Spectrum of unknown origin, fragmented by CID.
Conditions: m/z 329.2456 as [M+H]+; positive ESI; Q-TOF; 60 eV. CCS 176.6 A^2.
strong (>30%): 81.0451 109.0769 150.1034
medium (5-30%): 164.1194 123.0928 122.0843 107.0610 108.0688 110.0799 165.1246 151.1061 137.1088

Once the [M+H]+ adduct is accounted for, M = 329.2456 - 1.0073 = 328.2383 Da.
10 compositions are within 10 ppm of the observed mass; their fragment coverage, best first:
C15H29FN6O -1.1 ppm, 94%
C18H28N6 +2.4 ppm, 94%
C15H32N6S -7.9 ppm, 94%
Rather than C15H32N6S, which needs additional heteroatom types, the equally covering C18H28N6 is selected (+2.4 ppm, RDBE 8).
Fragment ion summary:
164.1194 C9H14N3+, loss of C9H15N3
150.1034 C8H12N3+, loss of C10H17N3
123.0928 C7H11N2+, loss of C11H18N4
109.0769 C6H9N2+, loss of C12H20N4
81.0451 C4H5N2+, loss of C14H24N4
Confirmed: CCn1cc(CN2CCCN(c3ccnc(C(C)C)n3)CC2)cn1 (C18H28N6).
